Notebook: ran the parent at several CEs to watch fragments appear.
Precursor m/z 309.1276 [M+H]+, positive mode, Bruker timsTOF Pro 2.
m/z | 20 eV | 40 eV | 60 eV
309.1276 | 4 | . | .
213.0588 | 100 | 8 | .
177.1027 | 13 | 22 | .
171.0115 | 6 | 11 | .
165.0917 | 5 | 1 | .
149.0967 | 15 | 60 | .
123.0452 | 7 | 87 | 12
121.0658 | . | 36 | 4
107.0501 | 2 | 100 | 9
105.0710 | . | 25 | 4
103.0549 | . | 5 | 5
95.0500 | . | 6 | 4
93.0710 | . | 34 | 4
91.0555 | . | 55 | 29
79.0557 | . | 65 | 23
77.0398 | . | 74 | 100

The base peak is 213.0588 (C10H13O3S+) when the collision energy is low and 77.0398 (C6H5+) when it is high.
Note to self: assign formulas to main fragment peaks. 213.0588 C10H13O3S+, 171.0115 C7H7O3S+, 149.0967 C10H13O+, 121.0658 C8H9O+, 107.0501 C7H7O+, 105.0710 C8H9+, 93.0710 C7H9+, 91.0555 C7H7+
Elemental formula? C15H20N2O3S
Give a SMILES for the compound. c1cc(OCCC)c(C)cc1S(=O)(=O)n1nc(C)cc1C
